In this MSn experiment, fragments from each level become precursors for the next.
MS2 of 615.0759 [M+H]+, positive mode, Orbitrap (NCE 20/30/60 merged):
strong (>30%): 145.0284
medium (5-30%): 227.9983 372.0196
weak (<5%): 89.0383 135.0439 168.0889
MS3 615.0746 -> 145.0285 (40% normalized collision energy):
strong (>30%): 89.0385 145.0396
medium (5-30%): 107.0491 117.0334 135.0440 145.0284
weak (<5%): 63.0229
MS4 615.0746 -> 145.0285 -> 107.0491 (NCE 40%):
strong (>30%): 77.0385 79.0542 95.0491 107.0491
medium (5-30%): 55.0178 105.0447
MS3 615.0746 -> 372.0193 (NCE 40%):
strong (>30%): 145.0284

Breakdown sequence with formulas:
C29H25Cl2N2O7S+ -(C20H20Cl2N2O5S)-> C9H5O2+
C29H25Cl2N2O7S+ -(C10H13NO4S)-> C19H12Cl2NO3+
{"formula": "C29H24Cl2N2O7S", "name": "Lifitegrast", "smiles": "CS(=O)(=O)c1cccc(CC(NC(=O)c2c(Cl)cc3c(c2Cl)CCN(C(=O)c2ccc4ccoc4c2)C3)C(=O)O)c1"}
